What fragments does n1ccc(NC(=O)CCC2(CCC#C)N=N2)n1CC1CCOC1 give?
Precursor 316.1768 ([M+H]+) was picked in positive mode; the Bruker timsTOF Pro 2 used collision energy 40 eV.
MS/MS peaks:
high, > 30 %:
168.1139 [C8H14N3O+],96.0558 [C4H6N3+],194.0934 [C9H12N3O2+]
mid, 5–30 %:
84.0557 [C3H6N3+],77.0389 [C6H5+],91.0546 [C7H7+],110.0353 [C4H4N3O+],122.0355 [C5H4N3O+]
Collision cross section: 172.8
